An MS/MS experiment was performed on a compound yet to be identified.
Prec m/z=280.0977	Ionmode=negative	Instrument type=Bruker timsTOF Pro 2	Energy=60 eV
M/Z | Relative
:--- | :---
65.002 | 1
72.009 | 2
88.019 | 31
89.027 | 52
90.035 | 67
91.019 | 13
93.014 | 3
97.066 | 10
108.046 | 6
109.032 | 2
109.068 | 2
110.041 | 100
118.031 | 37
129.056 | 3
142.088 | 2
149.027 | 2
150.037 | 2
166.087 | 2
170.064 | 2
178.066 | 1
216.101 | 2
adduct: [M-H]-
formula: C14H16FNO4
smiles: C1(C)CC(C)C(C(=O)Nc2cc(C(=O)O)ccc2F)O1
